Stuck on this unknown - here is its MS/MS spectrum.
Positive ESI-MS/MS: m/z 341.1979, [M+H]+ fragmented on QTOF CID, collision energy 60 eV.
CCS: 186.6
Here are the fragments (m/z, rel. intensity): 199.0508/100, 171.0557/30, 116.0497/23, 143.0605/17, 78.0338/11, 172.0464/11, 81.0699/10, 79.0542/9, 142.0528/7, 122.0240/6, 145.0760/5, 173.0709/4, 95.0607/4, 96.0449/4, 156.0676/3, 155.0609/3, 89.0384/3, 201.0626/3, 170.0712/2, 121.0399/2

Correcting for [M+H]+, the parent compound comes out at 341.1979 - 1.0073 = 340.1906 Da.
Entry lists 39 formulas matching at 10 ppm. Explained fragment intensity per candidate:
C12H24N10S 0.0 ppm, 75%
C10H26FN8O2P +1.7 ppm, 64%
C19H24N4O2 +2.1 ppm, 95%
C9H22F2N10O2 +3.2 ppm, 64%
Since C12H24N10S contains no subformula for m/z 122.0240, and C19H24N4O2 yields C6H4NO2+, the latter is preferred.
The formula C19H24N4O2 best accounts for the observed fragments, at +2.1 ppm and RDBE 10.
Going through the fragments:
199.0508 C11H7N2O2+, loss of C8H18N2
171.0557 C10H7N2O+, loss of C9H18N2O
143.0605 C9H7N2+, loss of C10H18N2O2
81.0699 C6H9+, loss of C13H16N4O2
78.0338 C5H4N+, loss of C14H21N3O2
Cleaved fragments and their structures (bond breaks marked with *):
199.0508 *C(=O)c1cccnc1Oc1cccnc1
171.0557 *c1cccnc1Oc1cccnc1
81.0699 *CC1(*)CCCC1
78.0338 *c1cccnc1
Note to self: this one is CN(C)C1(CNC(=O)c2cccnc2Oc2cccnc2)CCCC1, C19H24N4O2.
